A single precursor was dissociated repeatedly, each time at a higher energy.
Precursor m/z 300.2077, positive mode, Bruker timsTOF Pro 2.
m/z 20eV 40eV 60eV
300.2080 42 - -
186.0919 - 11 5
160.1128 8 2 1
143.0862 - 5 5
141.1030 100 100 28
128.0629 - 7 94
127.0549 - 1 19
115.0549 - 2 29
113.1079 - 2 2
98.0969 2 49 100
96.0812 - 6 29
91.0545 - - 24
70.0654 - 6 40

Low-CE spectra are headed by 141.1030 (C7H13N2O+); high-CE spectra are headed by 98.0969 (C6H12N+).
1. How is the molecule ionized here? [M+H]+
2. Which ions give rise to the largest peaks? 186.0919 C12H12NO+; 141.1030 C7H13N2O+; 128.0629 C10H8+; 127.0549 C10H7+; 115.0549 C9H7+; 98.0969 C6H12N+; 96.0812 C6H10N+; 70.0654 C4H8N+
3. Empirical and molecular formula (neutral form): C18H25N3O
4. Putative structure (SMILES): CN1CCCC1CNC(=O)N1CCC=C(c2ccccc2)C1
